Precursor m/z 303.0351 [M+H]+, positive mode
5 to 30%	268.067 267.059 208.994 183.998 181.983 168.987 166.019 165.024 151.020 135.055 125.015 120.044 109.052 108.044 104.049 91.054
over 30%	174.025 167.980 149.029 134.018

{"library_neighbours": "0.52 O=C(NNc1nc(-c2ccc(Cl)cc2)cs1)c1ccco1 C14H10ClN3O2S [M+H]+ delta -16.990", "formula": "C15H11ClN2OS", "fragments": "267.059 C15H11N2OS+; 174.025 C9H6N2S+; 125.015 C7H6Cl+", "diagnostic_ions": "125.015 = chlorobenzyl", "class": "Benzene and substituted derivatives / Aniline and substituted anilines", "smiles": "Oc1ccc(Nc2nc(-c3ccc(Cl)cc3)cs2)cc1", "name": "SKI II", "instrument": "Orbitrap ID-X", "collision_energy": "NCE 60"}
